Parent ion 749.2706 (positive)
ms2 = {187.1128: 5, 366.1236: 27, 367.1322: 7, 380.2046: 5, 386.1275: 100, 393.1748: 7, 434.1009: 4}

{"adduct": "[2M+Na]+", "formula": "C18H19F2N3O3", "precursor_ion": "C36H38F4N6NaO6+", "groups": "amide, benzene ring, imidazole", "smiles": "O=C(NC1CCCc2cc(OC(F)F)ccc21)c1cn2c(n1)COCC2", "instrument": "Bruker timsTOF Pro 2", "collision_energy": "60 eV", "ccs": "263.8"}
